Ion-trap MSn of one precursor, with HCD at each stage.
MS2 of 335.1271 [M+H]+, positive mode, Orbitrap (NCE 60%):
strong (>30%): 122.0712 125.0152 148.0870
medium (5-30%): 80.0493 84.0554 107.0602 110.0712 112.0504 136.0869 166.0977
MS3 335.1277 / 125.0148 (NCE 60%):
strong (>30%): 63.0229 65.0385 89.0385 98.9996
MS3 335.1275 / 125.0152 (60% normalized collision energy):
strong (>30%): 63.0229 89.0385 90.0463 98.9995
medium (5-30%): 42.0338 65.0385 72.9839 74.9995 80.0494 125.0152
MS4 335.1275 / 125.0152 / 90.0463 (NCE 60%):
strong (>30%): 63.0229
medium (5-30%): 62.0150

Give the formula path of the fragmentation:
C16H20ClN4O2+, minus C9H14N4O2 gives C7H6Cl+, minus Cl gives C7H6+
FORMULA: C16H19ClN4O2
SMILES: Cc1nc(C2CCC(CNC(=O)Cc3ccccc3Cl)O2)n[nH]1
